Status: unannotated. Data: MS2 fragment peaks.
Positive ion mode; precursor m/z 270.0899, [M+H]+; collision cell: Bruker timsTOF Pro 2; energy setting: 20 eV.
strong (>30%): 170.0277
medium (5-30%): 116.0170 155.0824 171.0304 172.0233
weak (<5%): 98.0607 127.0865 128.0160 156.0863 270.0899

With [M+H]+ as the ion type, we get M = 270.0899 - 1.0073 = 269.0826.
Even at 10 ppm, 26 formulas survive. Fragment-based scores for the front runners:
C6H16ClN7OS +0.2 ppm, 84%
C12H8FN7 +0.4 ppm, 81%
C8H13F2N3O5 +1.1 ppm, 84%
C11H15N3O3S -2.9 ppm, 85%
C9H9F2N7O -3.9 ppm, 83%
C11H15N3O3S is favoured by the fragmentation data (-2.9 ppm; RDBE 6).
Assigned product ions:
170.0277 C7H8NO2S+, loss of C4H8N2O
155.0824 C7H11N2O2+, loss of C4H5NOS
116.0170 C4H6NOS+, loss of C7H10N2O2
Give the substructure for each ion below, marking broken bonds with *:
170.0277 *C(=O)CCn1c(C)csc1=O
155.0824 *CCC(=O)N1CCNC(=O)C1
116.0170 *n1c(C)csc1=O
Compound: 4-[3-(4-methyl-2-oxo-2,3-dihydro-1,3-thiazol-3-yl)propanoyl]piperazin-2-one. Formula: C11H15N3O3S. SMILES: Cc1csc(=O)n1CCC(=O)N1CCNC(=O)C1.
Isomers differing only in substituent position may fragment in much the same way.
